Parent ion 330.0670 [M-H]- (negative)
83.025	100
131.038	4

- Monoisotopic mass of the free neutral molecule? 331.0739
- Deduce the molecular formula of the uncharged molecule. C14H13N5O3S
- Fragment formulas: 83.025 C3H3N2O-
- SMILES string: COc1ccccc1C(NC(=O)c1cnns1)c1noc(C)n1
- Instrument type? Bruker timsTOF Pro 2
- Collision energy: 40 eV
- Collision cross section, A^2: 179.4
